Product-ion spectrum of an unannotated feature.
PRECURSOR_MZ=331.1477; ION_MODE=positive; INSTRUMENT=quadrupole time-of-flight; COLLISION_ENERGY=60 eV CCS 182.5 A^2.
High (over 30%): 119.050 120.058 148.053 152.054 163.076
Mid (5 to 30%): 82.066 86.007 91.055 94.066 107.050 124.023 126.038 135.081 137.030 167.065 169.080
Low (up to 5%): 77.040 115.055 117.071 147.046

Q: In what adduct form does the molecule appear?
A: [M+H]+
Q: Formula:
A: C18H22N2O2S
Q: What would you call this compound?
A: 5-(propan-2-yl)-2-[4-(1,3-thiazol-2-yl)piperidine-1-carbonyl]phenol
Q: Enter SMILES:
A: CC(C)c1ccc(C(=O)N2CCC(c3nccs3)CC2)c(O)c1
